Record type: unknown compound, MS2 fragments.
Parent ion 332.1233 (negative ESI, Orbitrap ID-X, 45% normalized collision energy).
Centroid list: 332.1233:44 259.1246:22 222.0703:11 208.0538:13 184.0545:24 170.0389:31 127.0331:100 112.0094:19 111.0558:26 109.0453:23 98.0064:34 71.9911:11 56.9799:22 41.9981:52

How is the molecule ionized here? [M-H]-
Q: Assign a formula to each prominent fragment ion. 127.0331 C5H7N2S-, 98.0064 C4H4NS-, 41.9981 CNO-
How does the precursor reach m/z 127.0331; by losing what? C12H12FNO
What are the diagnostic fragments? 41.9981 = cyanate
Formula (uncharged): C17H20FN3OS
In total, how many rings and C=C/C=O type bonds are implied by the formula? 9
Enter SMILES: CNc1snc(C)c1C(=O)N1CCC(Cc2ccc(F)cc2)C1
